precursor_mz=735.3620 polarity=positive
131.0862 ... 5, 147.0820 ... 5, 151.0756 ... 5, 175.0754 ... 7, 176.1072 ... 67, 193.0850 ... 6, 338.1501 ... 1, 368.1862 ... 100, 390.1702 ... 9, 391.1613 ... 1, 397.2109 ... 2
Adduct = [2M+H]+
Formula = C22H25NO4
Fragments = 368.1862 C22H26NO4+; 193.0850 C11H13O3+; 176.1072 C11H14NO+; 175.0754 C11H11O2+; 151.0756 C9H11O2+; 147.0820 C10H11O+; 131.0862 C10H11+
Name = 3-(3-methoxyphenyl)-3-[(1,2,3,4-tetrahydronaphthalen-1-yl)formamido]butanoic acid
Smiles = C1CCc2ccccc2C1C(=O)NC(C)(CC(=O)O)c1cccc(OC)c1
Instrument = Bruker timsTOF Pro 2
Collision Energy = stepped 20/40/60 eV
Ccs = 250.5
